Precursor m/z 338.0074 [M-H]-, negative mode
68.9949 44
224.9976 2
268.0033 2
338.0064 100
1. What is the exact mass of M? 339.0153
2. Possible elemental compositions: C13H7F6NOS (-1.7 ppm), C8H2F5N7O3 (+2.2 ppm), C7H16Cl2FN5OS2 (-3.1 ppm); 57 CHNOPSFCl formulas within 5 ppm
3. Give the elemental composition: C13H7F6NOS
4. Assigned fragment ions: 68.9949 CF3-
5. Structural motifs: amide, benzene ring, thiophene, trifluoromethyl
6. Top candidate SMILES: O=C(Nc1ccc(-c2ccccc2C(F)(F)F)s1)C(F)(F)F
7. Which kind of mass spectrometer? Orbitrap ID-X
8. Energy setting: 20% (normalized)
